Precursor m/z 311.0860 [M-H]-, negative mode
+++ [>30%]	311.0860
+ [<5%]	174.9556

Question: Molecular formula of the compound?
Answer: C17H16N2O2S
Question: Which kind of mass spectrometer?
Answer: Orbitrap ID-X
Question: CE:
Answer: 20% (normalized)
